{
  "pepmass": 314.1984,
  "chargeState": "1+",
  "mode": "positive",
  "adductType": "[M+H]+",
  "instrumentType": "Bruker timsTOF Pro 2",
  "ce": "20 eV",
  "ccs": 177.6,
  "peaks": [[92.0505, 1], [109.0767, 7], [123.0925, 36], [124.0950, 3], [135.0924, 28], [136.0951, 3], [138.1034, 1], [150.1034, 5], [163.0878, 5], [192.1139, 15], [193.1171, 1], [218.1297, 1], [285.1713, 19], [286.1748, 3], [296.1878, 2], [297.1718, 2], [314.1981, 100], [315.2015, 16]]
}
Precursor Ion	C17H24N5O+
Formula	C17H23N5O
Groups	amide, secondary amine, pyridine, pyrrolidine, pyrazole
Smiles	Cc1c(C2CNCC2C(=O)N(C)Cc2ccccn2)cnn1C
Name	(3R,4S)-4-(1,5-dimethyl-1H-pyrazol-4-yl)-N-methyl-N-[(pyridin-2-yl)methyl]pyrrolidine-3-carboxamide
